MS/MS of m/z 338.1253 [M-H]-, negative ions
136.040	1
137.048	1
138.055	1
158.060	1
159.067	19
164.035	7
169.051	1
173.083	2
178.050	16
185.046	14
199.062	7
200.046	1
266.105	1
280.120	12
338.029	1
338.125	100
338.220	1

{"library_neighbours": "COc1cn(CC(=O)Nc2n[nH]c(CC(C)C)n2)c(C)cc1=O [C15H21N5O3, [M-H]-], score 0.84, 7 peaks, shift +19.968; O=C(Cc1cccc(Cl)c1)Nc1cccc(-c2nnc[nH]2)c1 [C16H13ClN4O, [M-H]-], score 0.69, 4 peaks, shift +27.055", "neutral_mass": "339.1331", "formula": "C17H17N5O3", "fragments": "280.120 C15H14N5O-; 199.062 C10H7N4O-; 185.046 C9H5N4O-; 178.050 C9H8NO3-; 159.067 C8H7N4-", "rdbe": "12", "smiles": "c1(-c2ncn[nH]2)cccc(NC(=O)Cn2cc(OC)c(=O)cc2C)c1", "instrument": "Orbitrap ID-X", "collision_energy": "20% (normalized)"}
